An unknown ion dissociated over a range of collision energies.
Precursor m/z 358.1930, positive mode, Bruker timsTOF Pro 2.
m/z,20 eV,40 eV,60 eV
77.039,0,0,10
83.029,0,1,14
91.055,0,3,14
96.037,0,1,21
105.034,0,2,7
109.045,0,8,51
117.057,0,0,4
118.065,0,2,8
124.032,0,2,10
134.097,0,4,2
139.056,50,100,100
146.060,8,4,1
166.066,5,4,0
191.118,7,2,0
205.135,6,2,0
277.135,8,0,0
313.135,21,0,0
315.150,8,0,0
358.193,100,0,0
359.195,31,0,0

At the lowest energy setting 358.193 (C20H25FN3O2+) is the base peak; at the highest, 139.056 (C8H8FO+) is.
{"adduct": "[M+H]+", "fragments": "313.135 C18H18FN2O2+, 139.056 C8H8FO+, 109.045 C7H6F+, 96.037 C6H5F+, 83.029 C5H4F+, 77.039 C6H5+", "formula": "C20H24FN3O2", "smiles": "CCN1C(=O)CC(CNCc2cccc(OC)c2F)C1c1cccnc1"}
